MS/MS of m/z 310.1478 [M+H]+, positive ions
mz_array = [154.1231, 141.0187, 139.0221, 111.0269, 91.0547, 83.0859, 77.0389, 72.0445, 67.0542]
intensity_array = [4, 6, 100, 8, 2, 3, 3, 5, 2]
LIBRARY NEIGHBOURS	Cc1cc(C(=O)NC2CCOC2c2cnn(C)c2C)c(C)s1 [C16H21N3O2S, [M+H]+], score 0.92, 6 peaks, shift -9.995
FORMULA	C16H23NO3S
DIAGNOSTIC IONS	77.0389 = phenyl
SMILES	Cc1ccc(S(=O)(=O)CCC(=O)NC2CCCCC2)cc1
NAME	N-cyclohexyl-3-(4-methylbenzenesulfonyl)propanamide
INSTRUMENT	Bruker timsTOF Pro 2
COLLISION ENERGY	40 eV
CCS	178.6
